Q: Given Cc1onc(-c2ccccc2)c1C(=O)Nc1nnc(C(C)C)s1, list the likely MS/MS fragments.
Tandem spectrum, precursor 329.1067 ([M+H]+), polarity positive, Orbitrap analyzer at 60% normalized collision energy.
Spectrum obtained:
43.0176[59]
95.0487[89]
105.0442[34]
116.0490[110]
144.0439[1000]
